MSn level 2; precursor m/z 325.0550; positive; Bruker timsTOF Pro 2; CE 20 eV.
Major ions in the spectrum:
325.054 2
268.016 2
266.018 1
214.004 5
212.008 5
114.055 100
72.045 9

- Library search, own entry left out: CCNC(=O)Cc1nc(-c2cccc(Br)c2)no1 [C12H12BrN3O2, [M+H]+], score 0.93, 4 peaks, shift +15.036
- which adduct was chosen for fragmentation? [M+H]+
- Neutral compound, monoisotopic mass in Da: 324.0473
- Best-fit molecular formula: C14H17BrN2O2
- Calculated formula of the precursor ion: C14H18BrN2O2+
- Assign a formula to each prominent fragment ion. 212.008 C9H11BrN+, 114.055 C5H8NO2+, 72.045 C3H6NO+
- Ring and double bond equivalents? 7
- Propose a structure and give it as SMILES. C(CNC(C)=O)C(=O)N1CCCc2cc(Br)ccc21
- Identity: N-[3-(6-bromo-1,2,3,4-tetrahydroquinolin-1-yl)-3-oxopropyl]acetamide
